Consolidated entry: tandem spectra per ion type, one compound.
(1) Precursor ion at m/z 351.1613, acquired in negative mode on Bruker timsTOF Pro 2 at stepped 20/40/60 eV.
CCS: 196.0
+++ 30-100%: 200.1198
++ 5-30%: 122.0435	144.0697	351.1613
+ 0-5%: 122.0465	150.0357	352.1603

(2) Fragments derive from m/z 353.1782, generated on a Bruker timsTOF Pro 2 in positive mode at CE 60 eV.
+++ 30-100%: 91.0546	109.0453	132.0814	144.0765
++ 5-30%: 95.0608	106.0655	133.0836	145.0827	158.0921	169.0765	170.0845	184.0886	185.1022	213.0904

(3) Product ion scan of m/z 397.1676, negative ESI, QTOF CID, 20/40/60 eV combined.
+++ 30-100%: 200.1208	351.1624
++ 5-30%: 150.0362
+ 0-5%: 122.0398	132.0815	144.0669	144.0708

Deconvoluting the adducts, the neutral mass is 352.1686 from 351.1613 as [M-H]-, 352.1709 from 353.1782 as [M+H]+, 352.1694 from 397.1676 as [M+HCOO]-.
Question: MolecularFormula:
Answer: C20H21FN4O
Question: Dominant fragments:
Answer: from the [M+HCOO]- precursor, 351.1624 C20H20FN4O-, 150.0362 C8H5FNO-, 122.0398 C7H5FN-
Question: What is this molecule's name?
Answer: 3-[3,5-dimethyl-1-(4-methylphenyl)-1H-pyrazol-4-yl]-1-[(4-fluorophenyl)methyl]urea
Question: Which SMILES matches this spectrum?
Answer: Cc1ccc(-n2nc(C)c(NC(=O)NCc3ccc(F)cc3)c2C)cc1
